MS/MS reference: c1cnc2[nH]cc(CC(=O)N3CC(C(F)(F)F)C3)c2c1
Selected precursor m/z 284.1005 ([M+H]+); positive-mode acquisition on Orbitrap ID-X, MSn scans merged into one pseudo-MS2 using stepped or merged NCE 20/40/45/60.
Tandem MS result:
strong (>30%): 131.0603 [C8H7N2+] 284.1008 [C13H13F3N3O+]
medium (5-30%): 51.0229 77.0385 78.0338 [C5H4N+] 95.0491 96.0443 [C5H6NO+] 104.0494 132.0681 [C8H8N2+] 159.0552 [C9H7N2O+] 188.0819 [C10H10N3O+]
weak (<5%): 105.0447 122.0600
